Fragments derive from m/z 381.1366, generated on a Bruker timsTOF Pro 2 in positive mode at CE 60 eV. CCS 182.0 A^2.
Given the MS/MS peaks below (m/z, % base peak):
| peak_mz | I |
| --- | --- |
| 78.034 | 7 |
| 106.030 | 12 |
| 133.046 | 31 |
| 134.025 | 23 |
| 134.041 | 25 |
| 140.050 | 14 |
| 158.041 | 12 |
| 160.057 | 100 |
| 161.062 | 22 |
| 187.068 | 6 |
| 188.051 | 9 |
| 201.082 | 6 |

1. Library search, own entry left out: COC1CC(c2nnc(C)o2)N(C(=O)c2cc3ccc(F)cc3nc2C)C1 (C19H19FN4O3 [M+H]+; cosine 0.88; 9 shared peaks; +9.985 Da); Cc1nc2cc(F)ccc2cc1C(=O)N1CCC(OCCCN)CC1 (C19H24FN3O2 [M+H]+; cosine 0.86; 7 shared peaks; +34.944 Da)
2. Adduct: [M+H]+
3. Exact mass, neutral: 380.1285
4. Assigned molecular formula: C20H17FN4O3
5. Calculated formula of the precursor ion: C20H18FN4O3+
6. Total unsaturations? 14
7. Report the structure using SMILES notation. Cc1nc2cc(F)ccc2cc1C(=O)N1CC2CC1C2c1ocnc1C(N)=O
